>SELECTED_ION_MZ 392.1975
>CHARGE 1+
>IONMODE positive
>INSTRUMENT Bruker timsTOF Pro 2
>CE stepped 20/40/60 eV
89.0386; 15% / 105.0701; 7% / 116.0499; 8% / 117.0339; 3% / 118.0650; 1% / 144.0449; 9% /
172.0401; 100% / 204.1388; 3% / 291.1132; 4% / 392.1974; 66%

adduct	[M+H]+
neutral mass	391.1896
fragments	172.0401 C10H6NO2+, 144.0449 C9H6NO+, 116.0499 C8H6N+, 105.0701 C8H9+, 89.0386 C7H5+
formula	C23H25N3O3
name	N-({2-[(4-hydroxypiperidin-1-yl)methyl]phenyl}methyl)-4-(1,3-oxazol-5-yl)benzamide
smiles	O=C(NCc1ccccc1CN1CCC(O)CC1)c1ccc(-c2cnco2)cc1
